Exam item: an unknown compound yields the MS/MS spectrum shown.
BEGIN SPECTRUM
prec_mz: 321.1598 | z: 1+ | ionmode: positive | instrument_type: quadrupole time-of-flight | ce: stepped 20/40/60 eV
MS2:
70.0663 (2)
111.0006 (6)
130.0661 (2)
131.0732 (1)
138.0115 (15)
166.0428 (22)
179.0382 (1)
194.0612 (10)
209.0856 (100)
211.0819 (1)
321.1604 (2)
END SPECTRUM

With [M+H]+ as the ion type, we get M = 321.1598 - 1.0073 = 320.1525.
10 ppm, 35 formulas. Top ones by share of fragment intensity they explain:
C20H20N2O2 +0.1 ppm, 95%
C11H22FN6O2P -0.2 ppm, 98%
C15H21ClN6 +2.8 ppm, 99%
C13H17FN8O +5.0 ppm, 93%
C8H17F5N8 +9.0 ppm, 90%
Given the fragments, C15H21ClN6 is the most plausible formula (+2.8 ppm; RDBE 8).
Product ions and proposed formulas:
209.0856 C11H14ClN2+, loss of C4H8N4
194.0612 C10H11ClN2+, loss of C5H11N4
166.0428 C9H9ClN+, loss of C6H13N5
138.0115 C7H5ClN+, loss of C8H17N5
111.0006 C6H4Cl+, loss of C9H18N6
Observed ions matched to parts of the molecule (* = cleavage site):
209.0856 *CN1CCN(c2cccc(Cl)c2)CC1
194.0612 *N1CCN(c2cccc(Cl)c2)CC1
111.0006 *c1cccc(Cl)c1
The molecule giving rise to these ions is CCCn1nnnc1CN1CCN(c2cccc(Cl)c2)CC1 (C15H21ClN6).
